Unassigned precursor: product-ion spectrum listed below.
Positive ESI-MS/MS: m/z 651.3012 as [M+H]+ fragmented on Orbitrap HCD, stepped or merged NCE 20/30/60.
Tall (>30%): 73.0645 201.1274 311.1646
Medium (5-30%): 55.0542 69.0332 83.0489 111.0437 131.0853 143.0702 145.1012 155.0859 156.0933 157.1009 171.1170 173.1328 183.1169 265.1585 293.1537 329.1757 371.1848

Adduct [M+H]+ -> M = 651.3012 - 1.0073 = 650.2939 Da
For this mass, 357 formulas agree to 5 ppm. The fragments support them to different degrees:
C33H46O13 +0.1 ppm, 100%
C33H37F3N8O3 -0.2 ppm, 100%
C36H49Cl2FO5 -0.3 ppm, 100%
Fragment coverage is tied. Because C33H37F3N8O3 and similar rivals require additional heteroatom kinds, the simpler C33H46O13 is chosen (+0.1 ppm; RDBE 11).
Reading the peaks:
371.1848 C22H27O5+, loss of C11H20O8
143.0702 C7H11O3+, loss of C26H36O10
131.0853 C10H11+, loss of C23H36O13
83.0489 C5H7O+, loss of C28H40O12
73.0645 C4H9O+, loss of C29H38O12
Fragment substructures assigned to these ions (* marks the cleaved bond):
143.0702 *C(=O)C(C)(CC)OC(C)=O
73.0645 *OC(*)(C)CC
Superclass/class: Carboxylic acids and derivatives / Pentacarboxylic acids and derivatives
Confirmed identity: Clerodendrin b acetate, C33H46O13, CCC(C)(OC(C)=O)C(=O)OC1C(OC(C)=O)CC2C(C)(C3CC4C=COC4O3)C(C)CC(OC(C)=O)C2(COC(C)=O)C12CO2
